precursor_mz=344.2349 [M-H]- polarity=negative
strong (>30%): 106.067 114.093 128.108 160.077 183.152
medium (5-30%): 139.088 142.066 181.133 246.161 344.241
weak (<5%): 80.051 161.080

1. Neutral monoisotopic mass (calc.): 345.2416
2. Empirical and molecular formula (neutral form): C20H31N3O2
3. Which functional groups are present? amide, tertiary amine, benzene ring, piperazine
4. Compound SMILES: Cc1ccccc1NC(=O)CCN1CCN(C(=O)CCC(C)C)CC1
5. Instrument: Bruker timsTOF Pro 2
6. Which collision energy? 40 eV
7. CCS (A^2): 193.9
